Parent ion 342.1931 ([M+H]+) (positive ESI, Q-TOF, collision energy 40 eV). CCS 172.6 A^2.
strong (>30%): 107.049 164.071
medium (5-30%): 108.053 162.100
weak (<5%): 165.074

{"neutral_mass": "341.1852", "precursor_ion": "C18H24N5O2+", "formula": "C18H23N5O2", "groups": "amide, secondary amine, aniline nitrogen, benzene ring, piperidine", "smiles": "NC(=O)COc1ccc(CNC2CCCN(c3cccnn3)C2)cc1"}
